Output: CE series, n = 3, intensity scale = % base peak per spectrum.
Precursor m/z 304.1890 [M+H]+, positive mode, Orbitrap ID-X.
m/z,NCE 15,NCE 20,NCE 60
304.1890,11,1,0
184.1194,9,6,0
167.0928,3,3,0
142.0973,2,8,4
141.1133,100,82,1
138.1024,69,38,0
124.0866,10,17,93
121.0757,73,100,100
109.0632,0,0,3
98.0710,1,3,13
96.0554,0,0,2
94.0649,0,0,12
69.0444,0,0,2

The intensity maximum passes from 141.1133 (C6H13N4+) at low energy to 121.0757 (C7H9N2+) at high energy.
formula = C14H21N7O
smiles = c12cn[nH]c1C(NC(=O)NC(C)c1n[nH]c(CC)n1)CCC2
